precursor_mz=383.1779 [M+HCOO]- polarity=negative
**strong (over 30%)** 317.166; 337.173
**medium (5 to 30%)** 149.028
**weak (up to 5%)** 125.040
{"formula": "C18H24F2N2O2", "fragments": "337.173 C18H23F2N2O2-; 317.166 C18H22FN2O2-; 149.028 C8H4FNO-", "smiles": "CN1CCC(C2OCCC2C(=O)NCc2ccc(F)cc2F)CC1", "instrument": "Bruker timsTOF Pro 2", "collision_energy": "20 eV", "ccs": "202.7"}
